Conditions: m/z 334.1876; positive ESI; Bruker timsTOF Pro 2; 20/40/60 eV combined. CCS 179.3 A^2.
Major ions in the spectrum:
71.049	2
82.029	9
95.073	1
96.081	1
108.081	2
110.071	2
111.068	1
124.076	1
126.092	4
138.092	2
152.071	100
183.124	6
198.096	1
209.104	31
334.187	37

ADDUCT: [M+H]+
FORMULA: C16H23N5O3
GROUPS: amide; methoxy; pyrrolidine
SMILES: COC1CN(C(=O)c2c(C)noc2C(C)C)CC1c1cn(C)nn1
